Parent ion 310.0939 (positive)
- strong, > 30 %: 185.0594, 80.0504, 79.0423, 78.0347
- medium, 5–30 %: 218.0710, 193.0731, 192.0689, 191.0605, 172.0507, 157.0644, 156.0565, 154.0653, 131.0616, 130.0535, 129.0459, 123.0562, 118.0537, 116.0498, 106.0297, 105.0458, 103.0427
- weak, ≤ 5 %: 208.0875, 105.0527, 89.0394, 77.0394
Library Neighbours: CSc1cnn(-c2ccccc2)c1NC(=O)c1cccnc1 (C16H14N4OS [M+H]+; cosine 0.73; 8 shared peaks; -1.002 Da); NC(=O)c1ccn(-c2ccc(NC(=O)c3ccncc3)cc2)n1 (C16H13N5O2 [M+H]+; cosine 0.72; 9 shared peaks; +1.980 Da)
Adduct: [M+H]+
Formula: C15H11N5O3
Precursor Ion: C15H12N5O3+
Smiles: O=C(Nc1ccnn1-c1ccc([N+](=O)[O-])cc1)c1cccnc1
Instrument: Bruker timsTOF Pro 2
Collision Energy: 60 eV
Ccs: 169.8
